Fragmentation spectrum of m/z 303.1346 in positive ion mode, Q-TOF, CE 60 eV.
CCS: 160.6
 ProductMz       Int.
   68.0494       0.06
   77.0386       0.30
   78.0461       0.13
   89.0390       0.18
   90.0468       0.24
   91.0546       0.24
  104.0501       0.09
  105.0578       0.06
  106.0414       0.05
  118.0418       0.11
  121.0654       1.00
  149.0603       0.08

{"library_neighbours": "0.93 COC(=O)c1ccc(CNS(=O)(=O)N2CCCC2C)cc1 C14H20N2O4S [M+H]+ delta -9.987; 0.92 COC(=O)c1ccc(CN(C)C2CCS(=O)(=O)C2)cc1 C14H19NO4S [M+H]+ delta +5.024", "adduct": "[M+H]+", "neutral_mass": "302.1267", "candidate_formulas": "C16H18N2O4 (+2.2 ppm), C17H14N6 (-2.2 ppm), C8H23ClN6O2S (-6.1 ppm); 40 CHNOPSFCl formulas within 10 ppm", "formula": "C16H18N2O4", "fragments": "121.0654 C8H9O+, 91.0546 C7H7+, 77.0386 C6H5+", "diagnostic_ions": "91.0546 = benzyl/tropylium; 77.0386 = phenyl", "smiles": "COC(=O)c1ccc(CNC(=O)Cc2c(C)noc2C)cc1", "name": "methyl 4-{[2-(3,5-dimethyl-1,2-oxazol-4-yl)acetamido]methyl}benzoate"}
